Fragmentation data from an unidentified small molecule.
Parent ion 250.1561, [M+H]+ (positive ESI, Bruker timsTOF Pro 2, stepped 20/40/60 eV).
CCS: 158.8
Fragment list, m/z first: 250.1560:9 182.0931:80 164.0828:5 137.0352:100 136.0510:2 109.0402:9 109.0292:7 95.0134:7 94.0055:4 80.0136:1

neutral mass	249.1477
formula	C13H19N3O2
rdbe	6
smiles	C(C)N(C(=O)c1ccc(=O)n(C)n1)C1CCCC1
